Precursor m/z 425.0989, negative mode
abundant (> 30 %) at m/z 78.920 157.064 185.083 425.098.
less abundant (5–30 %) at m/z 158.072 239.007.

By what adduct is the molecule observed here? [M-H]-. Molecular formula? C21H23BrN4O. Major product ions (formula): 239.007 C11H12BrO-, 185.083 C10H9N4-, 158.072 C9H8N3-, 157.064 C11H9O-, 78.920 Br-. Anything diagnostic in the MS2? 78.920 = bromide. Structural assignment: C(NCC1(c2ccc(Br)cc2)CCOCC1)(c1cccnc1)c1ncc[nH]1. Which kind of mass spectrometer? Bruker timsTOF Pro 2. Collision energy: stepped 20/40/60 eV. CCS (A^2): 197.7.
